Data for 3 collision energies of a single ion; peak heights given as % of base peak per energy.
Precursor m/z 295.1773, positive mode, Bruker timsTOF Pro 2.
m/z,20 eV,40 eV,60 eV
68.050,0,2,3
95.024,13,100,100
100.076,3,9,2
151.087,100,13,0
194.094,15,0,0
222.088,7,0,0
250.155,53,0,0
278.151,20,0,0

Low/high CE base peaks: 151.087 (C8H11N2O+) / 95.024 (C4H3N2O+).
{"adduct": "[M+H]+", "fragments": "278.151 C14H20N3O3+; 250.155 C13H20N3O2+; 194.094 C9H12N3O2+; 151.087 C8H11N2O+; 95.024 C4H3N2O+", "formula": "C14H22N4O3", "smiles": "COC1CC(C(N)=O)N(C(=O)c2cnn(C(C)(C)C)c2)C1"}
